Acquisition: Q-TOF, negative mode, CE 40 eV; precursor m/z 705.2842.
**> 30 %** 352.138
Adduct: [2M-H]-
Formula: C16H18F3N5O
